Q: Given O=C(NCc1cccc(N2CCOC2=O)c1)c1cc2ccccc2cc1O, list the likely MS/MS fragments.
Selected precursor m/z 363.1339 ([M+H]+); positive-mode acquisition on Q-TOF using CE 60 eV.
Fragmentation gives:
77.040 23 C6H5+
79.056 21 C6H7+
89.040 22 C7H5+
91.055 31 C7H7+
105.071 56
115.055 999 C9H7+
117.058 104 C8H7N+
131.074 23 C9H9N+
143.050 63 C10H7O+
171.045 308 C11H7O2+
176.071 63 C10H10NO2+
